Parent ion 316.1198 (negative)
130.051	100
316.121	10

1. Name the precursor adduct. [M-H]-
2. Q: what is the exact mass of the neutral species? 317.1263
3. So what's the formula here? C17H19NO5
4. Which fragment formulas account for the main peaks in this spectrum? 130.051 C5H8NO3-
5. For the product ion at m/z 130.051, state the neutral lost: C12H10O2
6. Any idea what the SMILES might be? Cc1cc2occ(CC(=O)N3CCOC(C(=O)O)C3)c2cc1C
7. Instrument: Bruker timsTOF Pro 2
8. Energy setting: stepped 20/40/60 eV
9. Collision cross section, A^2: 177.5
